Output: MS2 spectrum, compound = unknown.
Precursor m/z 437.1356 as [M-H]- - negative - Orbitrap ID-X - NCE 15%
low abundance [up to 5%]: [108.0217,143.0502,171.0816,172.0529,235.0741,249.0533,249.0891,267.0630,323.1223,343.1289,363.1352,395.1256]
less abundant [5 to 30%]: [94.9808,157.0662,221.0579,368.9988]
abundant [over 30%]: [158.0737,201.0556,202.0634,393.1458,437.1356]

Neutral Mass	438.1443
Precursor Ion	C26H20F3O3-
Fragments	393.1458 C25H20F3O-; 202.0634 C12H10O3-; 158.0737 C11H10O-
Neutral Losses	CO2 (carbon dioxide) to 393.1458
Formula	C26H21F3O3
Rdbe	15
Class	Benzenoids > Benzene and substituted derivatives > Biphenyls and derivatives
Groups	carboxylic acid; benzene ring; trifluoromethyl; alkyne
Smiles	CC#CC(CC(=O)O)c1ccc(OCc2cccc(-c3ccc(C(F)(F)F)cc3)c2)cc1
